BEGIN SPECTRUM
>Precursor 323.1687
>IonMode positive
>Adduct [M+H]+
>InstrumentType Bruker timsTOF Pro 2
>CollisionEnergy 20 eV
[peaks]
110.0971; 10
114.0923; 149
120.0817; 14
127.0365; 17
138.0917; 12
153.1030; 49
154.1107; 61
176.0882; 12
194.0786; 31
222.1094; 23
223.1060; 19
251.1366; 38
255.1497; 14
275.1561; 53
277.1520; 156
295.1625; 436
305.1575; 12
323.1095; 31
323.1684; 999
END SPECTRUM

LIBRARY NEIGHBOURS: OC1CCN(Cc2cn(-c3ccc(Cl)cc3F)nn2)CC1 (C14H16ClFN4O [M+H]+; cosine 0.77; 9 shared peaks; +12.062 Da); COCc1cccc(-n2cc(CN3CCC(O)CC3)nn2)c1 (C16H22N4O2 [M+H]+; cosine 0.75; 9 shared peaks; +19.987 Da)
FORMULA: C16H20F2N4O
RDBE: 8
SMILES: OC1CCN(Cc2cn(CC(F)(F)c3ccccc3)nn2)CC1
